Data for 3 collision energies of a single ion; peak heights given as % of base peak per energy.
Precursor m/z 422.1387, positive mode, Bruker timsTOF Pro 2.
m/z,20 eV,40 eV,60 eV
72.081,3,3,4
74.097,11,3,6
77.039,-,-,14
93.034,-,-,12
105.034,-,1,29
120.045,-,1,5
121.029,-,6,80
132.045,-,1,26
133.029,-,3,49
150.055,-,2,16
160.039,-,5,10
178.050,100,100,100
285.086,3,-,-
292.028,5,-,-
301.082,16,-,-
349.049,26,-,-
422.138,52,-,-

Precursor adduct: [M+H]+. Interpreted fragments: 349.049 C15H13N2O6S+; 178.050 C9H8NO3+; 150.055 C8H8NO2+; 133.029 C8H5O2+; 132.045 C8H6NO+; 121.029 C7H5O2+; 105.034 C7H5O+; 93.034 C6H5O+. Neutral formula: C19H23N3O6S. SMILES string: CCN(CC)S(=O)(=O)c1ccc(O)c(NC(=O)c2cccc(OCC(N)=O)c2)c1.
